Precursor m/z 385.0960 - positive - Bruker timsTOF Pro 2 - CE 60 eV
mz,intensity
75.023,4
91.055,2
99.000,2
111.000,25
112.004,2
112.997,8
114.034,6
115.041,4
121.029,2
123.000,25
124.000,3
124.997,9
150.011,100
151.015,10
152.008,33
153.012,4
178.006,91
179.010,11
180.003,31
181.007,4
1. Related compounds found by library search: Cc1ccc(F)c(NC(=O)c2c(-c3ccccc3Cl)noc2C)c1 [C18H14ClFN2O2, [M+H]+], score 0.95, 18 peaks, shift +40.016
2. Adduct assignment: [M+H]+
3. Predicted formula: C20H17ClN2O4
4. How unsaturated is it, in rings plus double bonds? 13
5. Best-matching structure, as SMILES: Cc1onc(-c2ccccc2Cl)c1C(=O)NCC1COc2ccccc2O1
